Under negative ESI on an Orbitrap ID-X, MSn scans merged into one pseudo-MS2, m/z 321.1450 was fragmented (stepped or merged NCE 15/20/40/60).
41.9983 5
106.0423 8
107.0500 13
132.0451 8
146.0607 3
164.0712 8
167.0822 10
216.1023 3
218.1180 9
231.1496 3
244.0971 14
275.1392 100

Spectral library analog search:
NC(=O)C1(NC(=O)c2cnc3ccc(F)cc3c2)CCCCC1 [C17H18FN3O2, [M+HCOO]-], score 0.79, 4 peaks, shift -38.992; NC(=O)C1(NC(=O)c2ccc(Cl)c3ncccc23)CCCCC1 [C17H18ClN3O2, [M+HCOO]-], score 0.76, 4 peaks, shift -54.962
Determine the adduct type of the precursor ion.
[M+HCOO]-
Deduce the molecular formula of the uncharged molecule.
C15H20N2O3
Precursor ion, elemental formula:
C16H21N2O5-
Assign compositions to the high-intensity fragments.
275.1392 C15H19N2O3-, 244.0971 C14H14NO3-, 218.1180 C13H16NO2-, 167.0822 C8H11N2O2-, 107.0500 C7H7O-
Anything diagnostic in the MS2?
41.9983 = cyanate
Which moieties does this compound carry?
amide; phenol; benzene ring; piperidine
Output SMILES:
CNC(=O)C1CCCCN1C(=O)c1ccc(C)c(O)c1
Molecule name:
1-(3-hydroxy-4-methylbenzoyl)-N-methylpiperidine-2-carboxamide
